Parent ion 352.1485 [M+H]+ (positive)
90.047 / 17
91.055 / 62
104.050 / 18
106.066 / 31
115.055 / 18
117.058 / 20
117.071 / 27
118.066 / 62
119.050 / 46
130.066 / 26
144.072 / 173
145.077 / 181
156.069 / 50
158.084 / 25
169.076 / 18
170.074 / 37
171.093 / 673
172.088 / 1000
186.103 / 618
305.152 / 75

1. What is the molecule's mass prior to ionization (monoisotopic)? 351.1405
2. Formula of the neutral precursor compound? C20H21N3OS
3. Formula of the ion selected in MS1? C20H22N3OS+
4. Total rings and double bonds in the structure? 12
5. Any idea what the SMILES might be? CSCc1ccc(C(=O)NC(C)c2ccc(-n3ccnc3)cc2)cc1
6. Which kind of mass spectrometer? Bruker timsTOF Pro 2
7. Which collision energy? 60 eV
8. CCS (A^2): 204.5
